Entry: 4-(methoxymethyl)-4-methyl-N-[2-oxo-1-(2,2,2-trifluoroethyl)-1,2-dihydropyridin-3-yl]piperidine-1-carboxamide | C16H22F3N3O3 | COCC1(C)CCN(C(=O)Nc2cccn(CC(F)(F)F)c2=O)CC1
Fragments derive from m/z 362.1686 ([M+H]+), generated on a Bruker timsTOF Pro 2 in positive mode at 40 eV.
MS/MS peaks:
strong (>30%): 170.1182 [C9H16NO2+] 219.0383 [C8H6F3N2O2+]
medium (5-30%): 88.0395 95.0858 [C7H11+] 96.0824 [C6H10N+] 102.0552 110.0969 [C7H12N+] 112.1125 [C7H14N+] 114.0554 128.0711 138.0920 144.1389 [C8H18NO+] 163.0479 [C6H6F3N2+] 199.0322
